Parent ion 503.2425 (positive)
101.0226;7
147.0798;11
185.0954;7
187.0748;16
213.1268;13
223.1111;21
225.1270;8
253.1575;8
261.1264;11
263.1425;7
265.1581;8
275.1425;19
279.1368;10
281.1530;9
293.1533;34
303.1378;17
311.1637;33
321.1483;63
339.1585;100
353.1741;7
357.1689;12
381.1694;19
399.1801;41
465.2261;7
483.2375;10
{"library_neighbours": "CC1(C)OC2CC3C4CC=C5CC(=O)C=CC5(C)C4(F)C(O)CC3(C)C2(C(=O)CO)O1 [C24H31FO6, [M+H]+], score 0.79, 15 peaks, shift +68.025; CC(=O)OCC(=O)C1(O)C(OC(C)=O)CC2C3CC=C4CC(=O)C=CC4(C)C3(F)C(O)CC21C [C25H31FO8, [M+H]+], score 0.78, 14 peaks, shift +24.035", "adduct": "[M+H]+", "candidate_formulas": "C18H35N10O3PS (+0.1 ppm), C29H36F2O3S (-0.2 ppm), C18H36ClF5N4O4 (+1.4 ppm), C28H35FO7 (-2.9 ppm), C15H33F6N8O2P (-3.2 ppm); 128 CHNOPSFCl formulas within 5 ppm", "formula": "C28H35FO7", "class": "Steroids and steroid derivatives / Pregnane steroids", "groups": "ester, ketone, alcohol, steroid-type tetracycle", "name": "amcinonide", "smiles": "CC(=O)OCC(=O)C12OC3(CCCC3)OC1CC1C3CCC4=CC(=O)C=CC4(C)C3(F)C(O)CC12C", "instrument": "Orbitrap ID-X", "collision_energy": "15% (normalized)"}
